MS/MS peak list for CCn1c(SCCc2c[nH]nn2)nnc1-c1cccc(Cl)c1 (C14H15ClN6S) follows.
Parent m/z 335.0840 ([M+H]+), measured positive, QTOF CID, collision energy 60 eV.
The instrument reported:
Big peaks (>30%): 138.011 | Mid-size peaks (5-30%): 111.000 137.003 153.022 154.029 180.034 212.005 238.021 | Small peaks (<5%): 68.050 118.053 119.060 127.019
